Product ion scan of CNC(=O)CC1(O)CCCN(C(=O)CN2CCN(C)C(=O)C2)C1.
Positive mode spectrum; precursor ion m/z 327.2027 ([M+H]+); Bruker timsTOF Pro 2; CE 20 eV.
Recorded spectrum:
strong (>30%): 127.0875 [C6H11N2O+] 327.2033 [C15H27N4O4+]
medium (5-30%): 99.0924 [C5H11N2+] 155.1185 [C8H15N2O+] 299.2081 [C14H27N4O3+] 309.1920 [C15H25N4O3+]
weak (<5%): 185.1300 [C9H17N2O2+] 254.1470
